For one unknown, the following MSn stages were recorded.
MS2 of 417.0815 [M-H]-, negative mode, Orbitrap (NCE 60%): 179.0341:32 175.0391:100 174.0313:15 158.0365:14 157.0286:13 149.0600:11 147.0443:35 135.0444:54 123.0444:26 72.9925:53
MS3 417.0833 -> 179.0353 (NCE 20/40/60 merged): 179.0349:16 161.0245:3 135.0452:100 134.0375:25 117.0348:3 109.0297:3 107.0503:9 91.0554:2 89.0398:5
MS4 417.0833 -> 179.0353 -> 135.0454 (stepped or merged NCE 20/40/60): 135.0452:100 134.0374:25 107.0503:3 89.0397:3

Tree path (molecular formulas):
C20H17O10- -(C11H10O6)-> C9H7O4- -(CO2)-> C8H7O2-
Formula	C20H18O10
Smiles	OC(=O)C(Cc1ccc(O)c(O)c1)OC(=O)C=Cc1ccc(O)c(O)c1CC(=O)O
Name	Salvianolic acid D
